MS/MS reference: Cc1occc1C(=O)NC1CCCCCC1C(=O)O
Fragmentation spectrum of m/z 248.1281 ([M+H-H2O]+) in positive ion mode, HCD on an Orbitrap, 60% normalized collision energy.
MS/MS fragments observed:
- S (over 30%): 67.0543 / 95.0858 / 109.0288
- M (5 to 30%): 55.0543 / 93.0702
- W (up to 5%): 43.0180 / 91.0546 / 123.0809
